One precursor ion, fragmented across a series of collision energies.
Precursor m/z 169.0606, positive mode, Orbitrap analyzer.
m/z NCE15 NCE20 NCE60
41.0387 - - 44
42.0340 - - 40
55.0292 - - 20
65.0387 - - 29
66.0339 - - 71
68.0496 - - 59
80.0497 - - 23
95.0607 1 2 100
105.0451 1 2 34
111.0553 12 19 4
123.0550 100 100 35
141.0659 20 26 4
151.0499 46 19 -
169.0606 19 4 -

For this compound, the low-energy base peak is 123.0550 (C6H7N2O+) and the high-energy base peak is 95.0607 (C5H7N2+).
Adduct: [M+H]+
Fragments: 151.0499 C7H7N2O2+, 141.0659 C6H9N2O2+, 123.0550 C6H7N2O+, 111.0553 C5H7N2O+, 105.0451 C6H5N2+, 95.0607 C5H7N2+
Formula: C7H8N2O3
Smiles: Cc1ccc(=O)n(CC(=O)O)n1
